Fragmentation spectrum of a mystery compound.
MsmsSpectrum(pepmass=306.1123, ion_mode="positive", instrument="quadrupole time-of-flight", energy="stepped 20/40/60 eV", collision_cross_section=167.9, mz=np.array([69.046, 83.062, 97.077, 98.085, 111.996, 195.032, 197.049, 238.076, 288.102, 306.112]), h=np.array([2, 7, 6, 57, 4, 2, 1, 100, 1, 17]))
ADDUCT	[M+H]+
NEUTRAL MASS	305.1043
PRECURSOR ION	C14H17ClN5O+
FRAGMENTS	238.076 C11H13ClN3O+; 98.085 C5H10N2+; 83.062 C4H7N2+
FORMULA	C14H16ClN5O
SMILES	CN1CCN(C(=O)c2ccc(Cl)cn2)CC1c1ncc[nH]1
